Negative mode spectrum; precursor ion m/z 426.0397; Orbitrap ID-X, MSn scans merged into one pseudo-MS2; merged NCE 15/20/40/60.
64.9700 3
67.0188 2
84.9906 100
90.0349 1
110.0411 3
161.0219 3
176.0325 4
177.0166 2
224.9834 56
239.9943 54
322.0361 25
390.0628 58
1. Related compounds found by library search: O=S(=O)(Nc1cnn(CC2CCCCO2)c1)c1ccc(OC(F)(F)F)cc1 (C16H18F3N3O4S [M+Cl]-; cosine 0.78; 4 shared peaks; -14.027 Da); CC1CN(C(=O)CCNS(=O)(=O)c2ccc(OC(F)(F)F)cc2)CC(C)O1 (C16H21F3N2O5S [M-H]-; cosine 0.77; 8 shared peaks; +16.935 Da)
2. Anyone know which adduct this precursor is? [M+Cl]-
3. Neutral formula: C16H16F3NO5S
4. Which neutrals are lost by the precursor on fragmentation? ClH (hydrogen chloride) to 390.0628
5. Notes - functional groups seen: alcohol; sulfonamide; benzene ring; furan; trifluoromethyl
6. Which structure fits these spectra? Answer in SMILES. O=S(=O)(NCC(O)(c1ccco1)C1CC1)c1ccc(OC(F)(F)F)cc1
